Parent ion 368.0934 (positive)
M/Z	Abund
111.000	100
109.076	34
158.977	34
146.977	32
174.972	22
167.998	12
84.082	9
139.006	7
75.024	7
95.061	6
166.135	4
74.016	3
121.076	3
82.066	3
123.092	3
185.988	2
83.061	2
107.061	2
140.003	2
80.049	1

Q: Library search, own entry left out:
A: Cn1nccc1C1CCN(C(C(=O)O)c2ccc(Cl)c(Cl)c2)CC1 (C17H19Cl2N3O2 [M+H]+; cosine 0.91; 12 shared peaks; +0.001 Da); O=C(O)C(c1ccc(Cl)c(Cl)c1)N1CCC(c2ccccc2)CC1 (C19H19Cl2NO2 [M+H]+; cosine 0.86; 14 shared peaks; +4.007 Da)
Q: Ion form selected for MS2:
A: [M+H]+
Q: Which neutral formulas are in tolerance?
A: C17H19Cl2N3O2 (+1.9 ppm), C20H17NO4S (-4.6 ppm), C15H23ClFNO2S2 (+5.0 ppm), C12H19Cl2F4N3O (+5.4 ppm), C10H24ClFN3O4PS (-9.9 ppm); 129 CHNOPSFCl formulas within 10 ppm
Q: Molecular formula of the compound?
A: C17H19Cl2N3O2
Q: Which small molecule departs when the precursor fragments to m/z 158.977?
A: C10H15N3O2
Q: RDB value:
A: 9
Q: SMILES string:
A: Cn1nccc1C1CCN(C(C(=O)O)c2cccc(Cl)c2Cl)CC1
Q: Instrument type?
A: Bruker timsTOF Pro 2
Q: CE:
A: 60 eV
Q: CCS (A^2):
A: 186.5
